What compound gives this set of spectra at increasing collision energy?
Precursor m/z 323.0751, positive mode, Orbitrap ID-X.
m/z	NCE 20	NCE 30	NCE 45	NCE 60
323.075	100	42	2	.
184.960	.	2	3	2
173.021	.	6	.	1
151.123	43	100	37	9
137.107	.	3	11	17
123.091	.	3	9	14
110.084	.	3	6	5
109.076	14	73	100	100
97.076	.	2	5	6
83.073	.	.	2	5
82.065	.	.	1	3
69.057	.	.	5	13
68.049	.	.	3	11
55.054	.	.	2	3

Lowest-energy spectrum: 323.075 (C15H20BrN2O+) on top. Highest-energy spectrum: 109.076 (C6H9N2+) on top.
1. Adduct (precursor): [M+H]+
2. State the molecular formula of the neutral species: C15H19BrN2O
3. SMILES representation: Cc1n[nH]c(C)c1CCCCOc1ccc(Br)cc1
